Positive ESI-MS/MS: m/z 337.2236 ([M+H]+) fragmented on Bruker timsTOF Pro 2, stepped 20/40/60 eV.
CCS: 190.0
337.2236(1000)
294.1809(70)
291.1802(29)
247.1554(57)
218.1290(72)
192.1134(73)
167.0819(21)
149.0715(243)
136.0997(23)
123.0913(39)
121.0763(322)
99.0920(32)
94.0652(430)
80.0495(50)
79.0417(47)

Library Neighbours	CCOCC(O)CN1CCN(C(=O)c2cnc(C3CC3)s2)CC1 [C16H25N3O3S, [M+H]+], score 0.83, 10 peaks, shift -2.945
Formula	C17H28N4O3
Rdbe	6
Groups	amide, alcohol, tertiary amine, pyridine, piperazine
Smiles	C(=O)(c1ccnc(N(C)C)c1)N1CCN(CC(O)COCC)CC1
Name	1-{4-[2-(dimethylamino)pyridine-4-carbonyl]piperazin-1-yl}-3-ethoxypropan-2-ol
